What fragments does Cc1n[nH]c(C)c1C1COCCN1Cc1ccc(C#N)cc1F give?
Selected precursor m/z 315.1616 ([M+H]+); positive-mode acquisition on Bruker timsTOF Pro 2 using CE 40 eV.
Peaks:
97.0770 28 C5H9N2+
107.0303 4 C7H4F+
109.0769 2
110.0845 4 C6H10N2+
123.0925 9
134.0411 100 C8H5FN+
138.0798 2 C7H10N2O+
139.0874 31 C7H11N2O+
148.0570 2 C9H7FN+
177.0831 7 C10H10FN2+
219.0936 6 C12H12FN2O+
CCS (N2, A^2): 176.1
